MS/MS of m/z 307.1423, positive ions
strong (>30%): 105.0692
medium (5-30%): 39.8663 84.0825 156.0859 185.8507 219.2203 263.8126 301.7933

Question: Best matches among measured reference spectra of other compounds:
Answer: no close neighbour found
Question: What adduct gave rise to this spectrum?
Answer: [M+Na]+
Question: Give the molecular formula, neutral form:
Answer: C17H20N2O2
Question: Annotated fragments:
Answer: 105.0692 C8H9+, 84.0825 C5H10N+
Question: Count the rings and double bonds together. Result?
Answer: 9
Question: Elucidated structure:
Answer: CCN(CCc1ccccc1)C(=O)c1conc1C1CC1
Question: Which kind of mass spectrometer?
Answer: Bruker timsTOF Pro 2
Question: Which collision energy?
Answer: 60 eV
Question: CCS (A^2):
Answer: 172.2
